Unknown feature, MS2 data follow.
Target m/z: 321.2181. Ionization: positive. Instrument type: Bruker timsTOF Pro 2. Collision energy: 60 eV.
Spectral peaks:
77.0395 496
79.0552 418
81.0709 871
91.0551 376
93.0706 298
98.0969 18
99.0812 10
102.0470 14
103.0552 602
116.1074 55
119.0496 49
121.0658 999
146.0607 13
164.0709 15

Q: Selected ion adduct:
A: [M+H]+
Q: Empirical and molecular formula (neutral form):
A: C18H28N2O3
Q: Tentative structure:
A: CC(C)Oc1ccc(CCNC(=O)NC2CCC(CO)C2)cc1
